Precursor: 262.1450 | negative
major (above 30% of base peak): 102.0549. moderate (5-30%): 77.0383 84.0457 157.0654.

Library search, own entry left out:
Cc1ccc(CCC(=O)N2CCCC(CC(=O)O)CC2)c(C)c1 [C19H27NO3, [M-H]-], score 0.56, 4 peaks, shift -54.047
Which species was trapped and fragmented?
[M-H]-
Neutral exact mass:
263.1521
Possible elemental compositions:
C15H21NO3 (+0.5 ppm), C12H22FNO4 (-3.8 ppm), C8H18FN7O2 (+6.4 ppm), C13H20F3NO (+9.8 ppm); 9 CHNOPSFCl formulas within 10 ppm
What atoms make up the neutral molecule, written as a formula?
C15H21NO3
Proposed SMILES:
CC(C)(CC(=O)NCCCC(=O)O)c1ccccc1
Which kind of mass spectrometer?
Bruker timsTOF Pro 2
CE:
60 eV
CCS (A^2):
165.7
